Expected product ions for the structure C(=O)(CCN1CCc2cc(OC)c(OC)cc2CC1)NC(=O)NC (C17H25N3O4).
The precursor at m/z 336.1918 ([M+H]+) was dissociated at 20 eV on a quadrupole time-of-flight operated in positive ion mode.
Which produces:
305.150 100 C16H21N2O4+
220.134 39 C13H18NO2+
279.171 9 C15H23N2O3+
336.191 8 C17H26N3O4+
208.134 3 C12H18NO2+
129.066 3 C5H9N2O2+
CCS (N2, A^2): 183.8
